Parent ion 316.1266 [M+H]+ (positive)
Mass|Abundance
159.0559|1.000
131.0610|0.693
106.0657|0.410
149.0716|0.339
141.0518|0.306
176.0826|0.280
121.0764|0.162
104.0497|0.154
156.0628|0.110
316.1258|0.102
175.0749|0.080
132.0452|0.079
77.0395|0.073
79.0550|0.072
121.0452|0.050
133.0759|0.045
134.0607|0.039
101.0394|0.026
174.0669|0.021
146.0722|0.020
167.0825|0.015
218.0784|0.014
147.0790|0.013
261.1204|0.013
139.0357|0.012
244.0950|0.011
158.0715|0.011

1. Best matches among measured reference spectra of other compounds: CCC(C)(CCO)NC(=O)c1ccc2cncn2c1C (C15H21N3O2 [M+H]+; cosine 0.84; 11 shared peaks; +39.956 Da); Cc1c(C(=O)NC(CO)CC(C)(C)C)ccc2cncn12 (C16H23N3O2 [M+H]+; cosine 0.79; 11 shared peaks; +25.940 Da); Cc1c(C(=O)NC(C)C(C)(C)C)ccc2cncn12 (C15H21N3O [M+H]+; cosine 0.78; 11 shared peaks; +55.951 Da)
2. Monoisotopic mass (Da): 315.1183
3. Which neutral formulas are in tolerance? C13H27Cl2NOS (+0.9 ppm), C17H15F2N3O (+3.2 ppm), C11H26ClN3OS2 (-4.0 ppm), C14H19F2N3OS (-7.5 ppm), C8H19ClFN7O3 (-9.1 ppm); 42 CHNOPSFCl formulas within 10 ppm
4. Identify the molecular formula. C17H15F2N3O
5. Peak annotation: 176.0826 C9H10N3O+, 159.0559 C9H7N2O+, 141.0518 C8H7F2+
6. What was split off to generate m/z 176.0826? C8H6F2
7. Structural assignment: CC(NC(=O)c1ccc2cncn2c1C)c1ccc(F)cc1F
8. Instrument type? Bruker timsTOF Pro 2
9. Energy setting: 40 eV
